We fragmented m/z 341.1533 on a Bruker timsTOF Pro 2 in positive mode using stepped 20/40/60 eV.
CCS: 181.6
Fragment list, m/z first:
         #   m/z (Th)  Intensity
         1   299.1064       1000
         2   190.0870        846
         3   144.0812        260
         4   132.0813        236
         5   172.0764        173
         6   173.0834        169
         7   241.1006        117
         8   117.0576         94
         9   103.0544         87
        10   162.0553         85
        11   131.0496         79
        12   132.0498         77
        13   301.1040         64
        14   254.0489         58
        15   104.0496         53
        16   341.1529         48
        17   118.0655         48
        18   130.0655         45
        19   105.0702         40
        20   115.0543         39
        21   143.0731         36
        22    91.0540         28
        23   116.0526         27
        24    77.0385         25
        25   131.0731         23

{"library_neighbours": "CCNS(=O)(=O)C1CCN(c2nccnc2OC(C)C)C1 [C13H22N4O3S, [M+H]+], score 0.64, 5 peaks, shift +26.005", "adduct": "[M+H]+", "formula": "C16H24N2O4S", "fragments": "299.1064 C13H19N2O4S+, 241.1006 C11H17N2O2S+, 190.0870 C11H12NO2+, 173.0834 C11H11NO+, 172.0764 C11H10NO+, 144.0812 C10H10N+, 132.0813 C9H10N+, 103.0544 C8H7+", "smiles": "CC(C)OCC(=O)N1CCCc2ccc(S(=O)(=O)N(C)C)cc21", "name": "N,N-dimethyl-1-[2-(propan-2-yloxy)acetyl]-1,2,3,4-tetrahydroquinoline-7-sulfonamide"}
